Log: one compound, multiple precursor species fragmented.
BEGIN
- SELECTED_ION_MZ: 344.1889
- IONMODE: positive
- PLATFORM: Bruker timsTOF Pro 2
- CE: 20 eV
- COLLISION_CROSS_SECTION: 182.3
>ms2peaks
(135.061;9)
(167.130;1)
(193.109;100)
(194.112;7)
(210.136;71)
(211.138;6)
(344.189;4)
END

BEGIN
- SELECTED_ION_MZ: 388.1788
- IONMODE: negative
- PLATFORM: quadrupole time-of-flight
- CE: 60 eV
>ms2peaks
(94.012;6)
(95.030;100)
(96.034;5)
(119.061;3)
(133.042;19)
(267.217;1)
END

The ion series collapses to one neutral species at 343.1816 from 344.1889 as [M+H]+; 343.1806 from 388.1788 as [M+HCOO]-.
FORMULA	C18H22FN5O
FRAGMENTS	from the [M+HCOO]- precursor, 95.030 C6H4F-
SMILES	Cn1cnnc1C1CCN(C(=O)NC2CCc3c(F)cccc32)CC1
